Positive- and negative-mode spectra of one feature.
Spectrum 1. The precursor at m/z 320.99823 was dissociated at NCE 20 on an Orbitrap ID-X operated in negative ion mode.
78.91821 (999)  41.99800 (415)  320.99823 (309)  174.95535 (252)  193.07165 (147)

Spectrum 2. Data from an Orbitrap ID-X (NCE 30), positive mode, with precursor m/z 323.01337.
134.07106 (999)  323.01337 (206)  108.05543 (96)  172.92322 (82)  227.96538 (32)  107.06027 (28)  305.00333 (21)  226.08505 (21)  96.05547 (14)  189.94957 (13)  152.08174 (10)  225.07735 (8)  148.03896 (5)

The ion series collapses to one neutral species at 322.0055 from 320.99823 as [M-H]-; 322.0061 from 323.01337 as [M+H]+.
Elemental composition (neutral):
C12H11BrN4O2
Formula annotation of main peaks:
from the [M-H]- precursor, 78.91821 Br-; 41.99800 CNO-
What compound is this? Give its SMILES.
O=C(NC1CN(c2cnccn2)C1)c1ccc(Br)o1
What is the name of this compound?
5-bromo-N-[1-(pyrazin-2-yl)azetidin-3-yl]furan-2-carboxamide
